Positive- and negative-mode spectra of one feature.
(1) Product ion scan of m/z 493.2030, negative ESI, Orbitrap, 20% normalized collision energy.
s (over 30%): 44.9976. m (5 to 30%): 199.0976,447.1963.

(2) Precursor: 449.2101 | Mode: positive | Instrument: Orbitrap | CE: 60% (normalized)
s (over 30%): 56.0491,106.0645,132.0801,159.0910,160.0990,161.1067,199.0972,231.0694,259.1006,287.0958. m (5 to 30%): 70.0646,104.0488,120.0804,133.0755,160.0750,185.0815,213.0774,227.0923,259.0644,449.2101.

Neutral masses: 448.2048 from 493.2030 as [M+HCOO]-; 448.2028 from 449.2101 as [M+H]+.
1. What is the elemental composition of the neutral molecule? C24H28N6OS
2. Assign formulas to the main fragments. from the [M+HCOO]- precursor, 447.1963 C24H27N6OS-
3. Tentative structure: O=C(Cn1ccnc1-c1ccnc(N2CCSCC2)c1)N1CCN(c2ccccc2)CC1
4. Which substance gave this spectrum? 1-(4-PHENYLPIPERAZIN-1-YL)-2-{2-[2-(THIOMORPHOLIN-4-YL)PYRIDIN-4-YL]-1H-IMIDAZOL-1-YL}ETHAN-1-ONE
